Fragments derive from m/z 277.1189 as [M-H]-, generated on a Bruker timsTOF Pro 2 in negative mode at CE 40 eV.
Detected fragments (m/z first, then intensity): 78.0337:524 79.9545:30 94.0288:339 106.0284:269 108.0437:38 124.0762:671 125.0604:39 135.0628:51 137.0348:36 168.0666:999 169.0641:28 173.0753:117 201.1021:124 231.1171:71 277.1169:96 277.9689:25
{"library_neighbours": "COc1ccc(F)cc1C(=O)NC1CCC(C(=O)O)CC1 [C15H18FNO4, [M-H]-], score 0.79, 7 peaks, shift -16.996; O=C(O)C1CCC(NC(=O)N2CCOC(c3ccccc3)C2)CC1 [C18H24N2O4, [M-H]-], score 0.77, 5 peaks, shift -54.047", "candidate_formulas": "C14H18N2O4 (-1.7 ppm), C8H19N6O3P (+2.0 ppm), C12H23O5P (-7.7 ppm), C10H22N4OS2 (+9.6 ppm); 20 CHNOPSFCl formulas within 10 ppm", "formula": "C14H18N2O4", "fragments": "168.0666 C8H10NO3-; 124.0762 C7H10NO-; 106.0284 C6H4NO-; 94.0288 C5H4NO-; 78.0337 C5H4N-", "rdbe": "7", "name": "4-(2-methoxypyridine-3-amido)cyclohexane-1-carboxylic acid", "smiles": "COc1ncccc1C(=O)NC1CCC(C(=O)O)CC1"}
